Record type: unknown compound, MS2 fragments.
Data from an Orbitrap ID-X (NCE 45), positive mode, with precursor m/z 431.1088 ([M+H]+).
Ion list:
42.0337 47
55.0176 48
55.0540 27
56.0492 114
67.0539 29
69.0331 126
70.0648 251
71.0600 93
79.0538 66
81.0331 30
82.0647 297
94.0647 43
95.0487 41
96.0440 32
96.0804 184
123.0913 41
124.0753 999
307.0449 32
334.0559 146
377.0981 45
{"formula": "C21H17ClF2N4O2", "groups": "amide; phenol; aniline nitrogen; benzene ring; piperazine; pyrimidine; aryl fluoride", "smiles": "C=CC(=O)N1CCN(c2ncnc3c(F)c(-c4c(O)cccc4F)c(Cl)cc23)CC1"}
